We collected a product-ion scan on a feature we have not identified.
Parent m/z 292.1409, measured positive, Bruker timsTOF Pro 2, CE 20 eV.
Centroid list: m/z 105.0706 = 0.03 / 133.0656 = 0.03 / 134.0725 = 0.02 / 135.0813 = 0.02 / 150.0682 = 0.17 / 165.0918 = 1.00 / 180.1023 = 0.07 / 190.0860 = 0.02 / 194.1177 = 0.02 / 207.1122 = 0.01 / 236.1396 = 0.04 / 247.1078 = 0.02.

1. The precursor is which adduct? [M+H]+
2. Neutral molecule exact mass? 291.1331
3. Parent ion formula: C13H18N5O3+
4. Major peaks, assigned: 180.1023 C10H14NO2+, 165.0918 C10H13O2+, 133.0656 C9H9O+, 105.0706 C8H9+
5. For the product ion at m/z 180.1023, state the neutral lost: C3H4N4O
6. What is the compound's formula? C13H17N5O3
7. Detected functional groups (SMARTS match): amide, methoxy, benzene ring
8. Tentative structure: COc1ccc(CCNC(=O)Cn2cnnn2)cc1OC
